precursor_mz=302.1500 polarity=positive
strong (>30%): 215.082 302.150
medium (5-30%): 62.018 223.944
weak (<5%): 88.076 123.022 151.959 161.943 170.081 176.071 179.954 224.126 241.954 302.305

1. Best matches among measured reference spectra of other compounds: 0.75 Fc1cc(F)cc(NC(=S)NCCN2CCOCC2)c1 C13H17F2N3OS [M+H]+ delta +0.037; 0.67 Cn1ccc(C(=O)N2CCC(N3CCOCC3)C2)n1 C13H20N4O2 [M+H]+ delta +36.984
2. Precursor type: [M+H]+
3. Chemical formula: C16H19N3O3
4. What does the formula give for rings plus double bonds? 9
5. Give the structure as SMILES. COc1cc(CNC(=O)N2CCOCC2)c2ccccc2n1
6. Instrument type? Orbitrap ID-X
7. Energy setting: NCE 20
